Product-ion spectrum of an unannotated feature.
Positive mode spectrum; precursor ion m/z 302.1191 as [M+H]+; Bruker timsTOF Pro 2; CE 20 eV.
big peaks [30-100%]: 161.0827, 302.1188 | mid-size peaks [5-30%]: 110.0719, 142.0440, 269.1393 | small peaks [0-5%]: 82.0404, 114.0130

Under [M+H]+, neutral M equals 302.1191 - 1.0073 = 301.1118 Da.
With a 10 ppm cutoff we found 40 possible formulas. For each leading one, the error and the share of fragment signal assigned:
C10H16FN7OS -0.9 ppm, 100%
C13H15N7S +2.9 ppm, 100%
C12H20ClN5S -3.2 ppm, 100%
C17H19NO2S -6.1 ppm, 100%
C12H19N3O4S +7.3 ppm, 100%
Coverage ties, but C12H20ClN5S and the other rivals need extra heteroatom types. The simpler C13H15N7S is right (+2.9 ppm; RDBE 10).
Proposed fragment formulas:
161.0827 C8H9N4+, loss of C5H7N3S
142.0440 C5H8N3S+, loss of C8H8N4
110.0719 C5H8N3+, loss of C8H8N4S
Correct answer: c1(SCc2ncnn2CC)nnc(-c2cccnc2)n1C with formula C13H15N7S
